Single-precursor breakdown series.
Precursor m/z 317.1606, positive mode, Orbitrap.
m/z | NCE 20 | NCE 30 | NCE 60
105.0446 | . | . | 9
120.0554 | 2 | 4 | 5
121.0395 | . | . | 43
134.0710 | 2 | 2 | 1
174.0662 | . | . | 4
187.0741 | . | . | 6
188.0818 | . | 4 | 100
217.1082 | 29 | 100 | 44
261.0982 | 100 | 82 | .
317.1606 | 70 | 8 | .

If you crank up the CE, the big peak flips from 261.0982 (C12H13N4O3+) to 188.0818 (C10H10N3O+).
{"adduct": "[M+H]+", "formula": "C16H20N4O3", "smiles": "CC(C)(C)OC(=O)N1CC(Cc2nc(-c3ccncc3)no2)C1"}
